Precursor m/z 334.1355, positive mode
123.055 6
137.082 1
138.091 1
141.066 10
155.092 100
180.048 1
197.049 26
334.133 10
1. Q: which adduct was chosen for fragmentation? [M+NH4]+
2. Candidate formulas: C11H24O6S2 (+0.8 ppm), C14H21ClN2O2S (+1.4 ppm), C12H17FN4O3S (+3.6 ppm), C13H26Cl2O2S (-4.4 ppm); 32 CHNOPSFCl formulas within 5 ppm
3. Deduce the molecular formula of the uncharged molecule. C14H21ClN2O2S
4. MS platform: Orbitrap ID-X
5. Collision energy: 15% (normalized)
